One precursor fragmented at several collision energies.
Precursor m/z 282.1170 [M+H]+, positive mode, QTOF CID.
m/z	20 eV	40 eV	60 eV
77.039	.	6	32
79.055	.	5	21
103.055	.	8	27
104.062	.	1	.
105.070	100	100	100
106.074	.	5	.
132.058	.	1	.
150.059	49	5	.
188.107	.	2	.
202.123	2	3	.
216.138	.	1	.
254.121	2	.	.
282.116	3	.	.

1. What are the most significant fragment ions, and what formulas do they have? 150.059 C5H12NO2S+, 105.070 C8H9+, 103.055 C8H7+, 79.055 C6H7+, 77.039 C6H5+
2. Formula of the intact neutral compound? C14H19NO3S
3. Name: N-(1,1-dioxo-1lambda6-thiolan-3-yl)-N-methyl-2-(2-methylphenyl)acetamide
4. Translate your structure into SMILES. Cc1ccccc1CC(=O)N(C)C1CCS(=O)(=O)C1
